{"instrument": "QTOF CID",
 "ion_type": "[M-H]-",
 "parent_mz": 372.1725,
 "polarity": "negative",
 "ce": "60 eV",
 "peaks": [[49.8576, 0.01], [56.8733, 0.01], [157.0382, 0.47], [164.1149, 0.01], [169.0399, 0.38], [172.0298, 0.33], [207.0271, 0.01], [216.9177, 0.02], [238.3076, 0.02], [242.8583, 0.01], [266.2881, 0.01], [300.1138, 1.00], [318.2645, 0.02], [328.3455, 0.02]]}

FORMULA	C23H23N3O2
FRAGMENTS	300.1138 C19H14N3O-, 169.0399 C10H5N2O-
SMILES	CCCN1C(=O)CCc2cc(NC(=O)c3ccc4nc(C)ccc4c3)ccc21
